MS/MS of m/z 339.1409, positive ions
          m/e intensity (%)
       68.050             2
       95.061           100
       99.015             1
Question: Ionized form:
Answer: [M+H]+
Question: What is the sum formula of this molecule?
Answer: C14H19FN6OS
Question: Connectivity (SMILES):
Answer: CN(CC1CC(F)CN1Cc1ccnn1C)C(=O)c1cnns1
Question: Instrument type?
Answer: Bruker timsTOF Pro 2
Question: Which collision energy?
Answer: 60 eV
